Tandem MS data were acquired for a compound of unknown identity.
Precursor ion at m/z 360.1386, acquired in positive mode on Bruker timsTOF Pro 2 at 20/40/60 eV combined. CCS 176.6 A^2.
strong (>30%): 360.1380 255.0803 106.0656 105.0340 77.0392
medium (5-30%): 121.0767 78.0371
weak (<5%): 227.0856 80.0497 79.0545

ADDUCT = [M+H]+
FORMULA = C18H21N3O3S
NAME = 1-benzoyl-N-methyl-N-[1-(pyridin-3-yl)ethyl]azetidine-3-sulfonamide
SMILES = CC(c1cccnc1)N(C)S(=O)(=O)C1CN(C(=O)c2ccccc2)C1
